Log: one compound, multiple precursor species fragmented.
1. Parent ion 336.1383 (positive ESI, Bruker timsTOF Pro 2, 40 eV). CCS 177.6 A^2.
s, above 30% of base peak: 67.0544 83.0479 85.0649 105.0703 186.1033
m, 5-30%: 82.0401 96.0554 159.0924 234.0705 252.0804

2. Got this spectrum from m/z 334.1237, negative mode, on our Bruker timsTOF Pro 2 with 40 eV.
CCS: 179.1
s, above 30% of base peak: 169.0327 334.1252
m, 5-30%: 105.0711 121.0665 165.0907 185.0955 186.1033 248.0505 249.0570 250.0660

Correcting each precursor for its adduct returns 335.1310 from 336.1383 as [M+H]+, 335.1310 from 334.1237 as [M-H]-.
{"formula": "C16H21N3O3S", "fragments": "from the [M-H]- precursor, 250.0660 C11H12N3O2S-, 248.0505 C11H10N3O2S-, 169.0327 C8H9O2S-, 105.0711 C8H9-", "smiles": "CCc1cccc(S(=O)(=O)Nc2ccnn2C2CCCOC2)c1", "name": "3-ethyl-N-[1-(oxan-3-yl)-1H-pyrazol-5-yl]benzene-1-sulfonamide"}
